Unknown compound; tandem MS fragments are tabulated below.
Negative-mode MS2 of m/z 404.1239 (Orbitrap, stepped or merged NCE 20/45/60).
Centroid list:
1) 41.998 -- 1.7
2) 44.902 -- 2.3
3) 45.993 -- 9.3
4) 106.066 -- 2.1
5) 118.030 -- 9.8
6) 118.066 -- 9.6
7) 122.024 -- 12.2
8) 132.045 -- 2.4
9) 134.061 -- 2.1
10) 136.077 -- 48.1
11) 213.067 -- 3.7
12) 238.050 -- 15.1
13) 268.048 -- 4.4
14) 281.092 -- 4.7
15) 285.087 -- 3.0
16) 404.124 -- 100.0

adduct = [M-H]-
formula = C22H19N3O5
class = Benzenoids > Benzene and substituted derivatives > Anilides
smiles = O=C(Nc1ccccc1C(=O)Nc1ccc(CCO)cc1)c1ccc([N+](=O)[O-])cc1
